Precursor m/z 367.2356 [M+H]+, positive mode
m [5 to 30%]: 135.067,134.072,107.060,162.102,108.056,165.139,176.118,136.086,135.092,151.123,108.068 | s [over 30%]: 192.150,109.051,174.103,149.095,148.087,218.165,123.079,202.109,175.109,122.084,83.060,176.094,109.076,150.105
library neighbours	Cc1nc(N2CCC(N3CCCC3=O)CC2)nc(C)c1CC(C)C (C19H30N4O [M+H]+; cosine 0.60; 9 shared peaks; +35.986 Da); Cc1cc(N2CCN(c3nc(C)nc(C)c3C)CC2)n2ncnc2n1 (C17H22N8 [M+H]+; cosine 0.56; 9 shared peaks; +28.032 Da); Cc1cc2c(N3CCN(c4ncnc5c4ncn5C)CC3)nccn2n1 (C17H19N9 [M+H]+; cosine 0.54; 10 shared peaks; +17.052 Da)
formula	C19H26N8
fragments	218.165 C13H20N3+, 202.109 C10H12N5+, 192.150 C11H18N3+, 175.109 C10H13N3+, 174.103 C10H12N3+, 149.095 C8H11N3+, 148.087 C8H10N3+, 123.079 C6H9N3+
smiles	CCCCc1nc(C)cc(N2CCN(c3cc(C)nc4ncnn34)CC2)n1
name	2-butyl-4-methyl-6-(4-{5-methyl-[1,2,4]triazolo[1,5-a]pyrimidin-7-yl}piperazin-1-yl)pyrimidine
instrument	Bruker timsTOF Pro 2
collision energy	60 eV
ccs	198.1
